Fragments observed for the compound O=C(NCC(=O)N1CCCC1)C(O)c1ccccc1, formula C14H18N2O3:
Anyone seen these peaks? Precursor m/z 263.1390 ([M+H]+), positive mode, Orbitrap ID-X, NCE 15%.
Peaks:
mass	I %
263.1392	15
245.1287	100
217.1338	42
146.0599	2
129.1021	22
72.0806	51
